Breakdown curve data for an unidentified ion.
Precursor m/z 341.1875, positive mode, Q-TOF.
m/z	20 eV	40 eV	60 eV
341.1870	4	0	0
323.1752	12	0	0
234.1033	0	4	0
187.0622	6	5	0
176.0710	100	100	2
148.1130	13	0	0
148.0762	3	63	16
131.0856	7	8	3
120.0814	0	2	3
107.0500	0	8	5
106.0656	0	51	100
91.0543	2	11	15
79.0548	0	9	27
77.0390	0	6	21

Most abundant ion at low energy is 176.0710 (C10H10NO2+); at high energy it is 106.0656 (C7H8N+).
{"adduct": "[M+H]+", "fragments": "323.1752 C20H23N2O2+; 176.0710 C10H10NO2+; 148.1130 C10H14N+; 148.0762 C9H10NO+; 106.0656 C7H8N+; 91.0543 C7H7+; 79.0548 C6H7+; 77.0390 C6H5+", "formula": "C20H24N2O3", "smiles": "CC(=O)Nc1ccc(C)c(C(=O)NC(C)C(O)Cc2ccccc2)c1"}
